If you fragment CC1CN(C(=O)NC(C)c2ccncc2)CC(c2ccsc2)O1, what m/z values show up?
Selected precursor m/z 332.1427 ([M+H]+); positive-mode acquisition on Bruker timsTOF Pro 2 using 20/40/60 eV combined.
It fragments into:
79.042 : 14.7%
97.011 : 2.9%
106.053 : 12.7%
106.065 : 8.2%
107.073 : 7.5%
111.027 : 3.0%
121.076 : 7.1%
134.048 : 23.1%
149.071 : 100.0%
166.069 : 2.6%
184.080 : 7.6%
332.144 : 70.0%
Ion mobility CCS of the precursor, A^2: 189.1
